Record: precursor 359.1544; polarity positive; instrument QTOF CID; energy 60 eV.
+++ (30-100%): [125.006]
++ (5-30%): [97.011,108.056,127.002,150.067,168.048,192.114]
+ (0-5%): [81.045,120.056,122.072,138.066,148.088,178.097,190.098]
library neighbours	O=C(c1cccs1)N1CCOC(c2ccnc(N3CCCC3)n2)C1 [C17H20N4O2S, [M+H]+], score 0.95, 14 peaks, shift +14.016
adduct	[M+H]+
candidate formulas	C18H22N4O2S (+2.2 ppm), C15H26ClF3N2S (+3.9 ppm), C16H21F3N4S (+9.0 ppm); 77 CHNOPSFCl formulas within 10 ppm
formula	C18H22N4O2S
fragments	192.114 C10H14N3O+; 190.098 C10H12N3O+; 168.048 C8H10NOS+; 150.067 C7H8N3O+; 125.006 C6H5OS+; 108.056 C5H6N3+; 97.011 C5H5S+
rdbe	10
groups	amide, morpholine, pyrrolidine, thiophene, pyrimidine
smiles	Cc1ccc(C(=O)N2CCOC(c3ccnc(N4CCCC4)n3)C2)s1
